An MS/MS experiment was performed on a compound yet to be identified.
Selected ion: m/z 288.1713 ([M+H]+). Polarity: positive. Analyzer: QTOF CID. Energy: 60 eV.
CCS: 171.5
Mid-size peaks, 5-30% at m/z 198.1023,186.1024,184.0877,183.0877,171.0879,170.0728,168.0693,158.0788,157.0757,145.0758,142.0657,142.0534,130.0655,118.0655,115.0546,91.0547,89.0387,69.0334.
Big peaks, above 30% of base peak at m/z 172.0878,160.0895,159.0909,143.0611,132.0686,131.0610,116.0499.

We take [M+H]+, so the intact neutral weighs 288.1713 - 1.0073 = 287.1640 Da.
Of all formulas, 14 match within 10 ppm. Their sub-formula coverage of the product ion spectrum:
C7H23FN7O2P +1.9 ppm, 50%
C16H21N3O2 +2.3 ppm, 81%
C9H18FN9O +7.6 ppm, 51%
Formula C16H21N3O2 matches the most product ion signal (+2.3 ppm, 8 rings plus double bonds).
Candidate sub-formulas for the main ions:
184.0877 C11H10N3+, loss of C5H12O2
172.0878 C10H10N3+, loss of C6H12O2
160.0895 C9H10N3+, loss of C7H12O2
145.0758 C9H9N2+, loss of C7H13NO2
143.0611 C9H7N2+, loss of C7H15NO2
131.0610 C8H7N2+, loss of C8H15NO2
91.0547 C7H7+, loss of C9H15N3O2
Which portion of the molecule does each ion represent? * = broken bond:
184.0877 *CC(*)Nc1ncnc2c(C)cccc12
172.0878 *C(*)Nc1ncnc2c(C)cccc12
160.0895 *Nc1ncnc2c(C)cccc12
145.0758 *c1ncnc2c(C)cccc12
So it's C1(OC)C(Nc2ncnc3c(C)cccc23)CC1OCC, which fits C16H21N3O2.
